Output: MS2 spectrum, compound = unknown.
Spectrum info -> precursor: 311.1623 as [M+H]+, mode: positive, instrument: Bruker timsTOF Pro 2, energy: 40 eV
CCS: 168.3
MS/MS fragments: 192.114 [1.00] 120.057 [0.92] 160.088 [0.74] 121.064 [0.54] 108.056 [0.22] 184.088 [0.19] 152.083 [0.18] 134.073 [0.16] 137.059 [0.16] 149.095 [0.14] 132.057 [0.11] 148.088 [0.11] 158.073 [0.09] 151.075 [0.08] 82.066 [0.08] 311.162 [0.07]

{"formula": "C16H18N6O", "smiles": "COC1CC(CNc2ccc(C#N)nc2)N(c2ccncn2)C1", "name": "5-({[(2R,4R)-4-methoxy-1-(pyrimidin-4-yl)pyrrolidin-2-yl]methyl}amino)pyridine-2-carbonitrile"}
